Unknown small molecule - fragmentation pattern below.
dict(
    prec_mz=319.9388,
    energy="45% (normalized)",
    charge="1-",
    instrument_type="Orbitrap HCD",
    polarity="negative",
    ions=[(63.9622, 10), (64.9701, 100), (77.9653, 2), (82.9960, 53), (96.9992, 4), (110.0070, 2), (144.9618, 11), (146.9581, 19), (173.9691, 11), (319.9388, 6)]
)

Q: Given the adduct [M-H]-, what is the neutral mass? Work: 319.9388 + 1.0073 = 320.9461 Da.
23 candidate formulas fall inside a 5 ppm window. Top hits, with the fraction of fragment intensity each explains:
C8H10Cl2FNO3S2 -0.8 ppm, 100%
C6H6ClF2N3O4S2 +1.4 ppm, 100%
C11H9Cl2NO2S2 +2.8 ppm, 100%
C10H9ClNO3PS2 +3.4 ppm, 100%
Rather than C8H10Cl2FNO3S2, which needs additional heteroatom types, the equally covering C11H9Cl2NO2S2 is selected (+2.8 ppm, RDBE 7).
The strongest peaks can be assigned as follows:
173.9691 C5H4NO2S2-, loss of C6H4Cl2
146.9581 C4H3O2S2-, loss of C7H5Cl2N
144.9618 C6H3Cl2-, loss of C5H5NO2S2
82.9960 C4H3S-, loss of C7H5Cl2NO2S
64.9701 HO2S-, loss of C11H7Cl2NS
Fragment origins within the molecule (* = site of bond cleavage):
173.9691 *CNS(=O)(=O)c1cccs1
146.9581 *S(=O)(=O)c1cccs1
144.9618 *c1ccc(Cl)cc1Cl
82.9960 *c1cccs1
Hence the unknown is O=S(=O)(NCc1ccc(Cl)cc1Cl)c1cccs1, corresponding to C11H9Cl2NO2S2.
